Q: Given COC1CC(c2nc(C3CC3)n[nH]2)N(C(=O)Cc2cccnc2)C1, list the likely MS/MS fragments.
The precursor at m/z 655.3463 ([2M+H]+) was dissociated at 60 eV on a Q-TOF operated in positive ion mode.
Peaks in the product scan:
100.076, int 18 (C5H10NO+); 110.071, int 16 (C5H8N3+); 120.045, int 27 (C7H6NO+); 136.090, int 4; 160.084, int 17; 177.115, int 4 (C9H13N4+); 193.096, int 9 (C10H13N2O2+); 193.100, int 7; 209.140, int 100 (C10H17N4O+); 296.153, int 4 (C16H18N5O+); 328.176, int 7 (C17H22N5O2+)
